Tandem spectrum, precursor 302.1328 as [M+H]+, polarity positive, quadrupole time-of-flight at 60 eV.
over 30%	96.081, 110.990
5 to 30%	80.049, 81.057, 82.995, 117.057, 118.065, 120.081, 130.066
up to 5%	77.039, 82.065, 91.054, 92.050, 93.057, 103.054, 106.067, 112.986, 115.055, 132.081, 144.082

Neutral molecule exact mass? 301.1249. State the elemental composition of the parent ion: C16H20N3OS+. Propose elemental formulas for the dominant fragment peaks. 120.081 C8H10N+; 117.057 C8H7N+; 110.990 C5H3OS+; 96.081 C6H10N+; 80.049 C5H6N+. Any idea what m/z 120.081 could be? C8H10N+. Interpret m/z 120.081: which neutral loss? C8H10N2OS. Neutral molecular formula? C16H19N3OS. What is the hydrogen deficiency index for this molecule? 9. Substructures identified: amide, tertiary amine, pyridine, pyrrolidine, thiophene. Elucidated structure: CN1CCC(CNC(=O)c2cccs2)C1c1cccnc1.
